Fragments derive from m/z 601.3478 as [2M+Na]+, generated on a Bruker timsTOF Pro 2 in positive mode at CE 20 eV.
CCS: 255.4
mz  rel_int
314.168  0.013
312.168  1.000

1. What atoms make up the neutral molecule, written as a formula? C16H23N3O2
2. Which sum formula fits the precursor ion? C32H46N6NaO4+
3. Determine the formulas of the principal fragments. 312.168 C16H23N3NaO2+
